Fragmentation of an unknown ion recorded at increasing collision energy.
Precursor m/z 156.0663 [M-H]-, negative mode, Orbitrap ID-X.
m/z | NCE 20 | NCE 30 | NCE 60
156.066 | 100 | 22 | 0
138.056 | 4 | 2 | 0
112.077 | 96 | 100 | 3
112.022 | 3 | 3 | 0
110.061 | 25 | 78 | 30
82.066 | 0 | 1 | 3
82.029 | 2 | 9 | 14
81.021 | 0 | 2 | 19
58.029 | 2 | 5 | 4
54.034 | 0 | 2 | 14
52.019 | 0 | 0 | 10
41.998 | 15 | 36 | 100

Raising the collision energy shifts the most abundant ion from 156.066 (C7H10NO3-) to 41.998 (CNO-).
Q: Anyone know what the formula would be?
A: C7H11NO3
Q: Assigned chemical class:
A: Pyrrolidines
Q: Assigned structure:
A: O=C(O)CCC1CCC(=O)N1
Q: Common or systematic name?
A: 3-(5-oxopyrrolidin-2-yl)propanoic acid
